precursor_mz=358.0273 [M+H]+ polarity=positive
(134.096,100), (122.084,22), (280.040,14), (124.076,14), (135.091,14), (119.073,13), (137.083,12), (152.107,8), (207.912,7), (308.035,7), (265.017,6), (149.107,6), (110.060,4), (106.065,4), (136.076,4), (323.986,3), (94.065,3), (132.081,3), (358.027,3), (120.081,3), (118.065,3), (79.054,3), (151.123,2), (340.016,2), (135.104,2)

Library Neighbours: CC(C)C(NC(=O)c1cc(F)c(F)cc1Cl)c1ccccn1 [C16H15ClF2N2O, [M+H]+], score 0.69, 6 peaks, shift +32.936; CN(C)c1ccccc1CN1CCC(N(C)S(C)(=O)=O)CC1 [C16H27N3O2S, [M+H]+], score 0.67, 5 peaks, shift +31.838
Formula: C15H14Cl3N3O
Groups: amide, pyridine, aryl chloride
Smiles: Cc1ccnc(C(C)C)c1NC(=O)c1cc(Cl)c(Cl)nc1Cl
Instrument: Orbitrap ID-X
Collision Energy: NCE 60
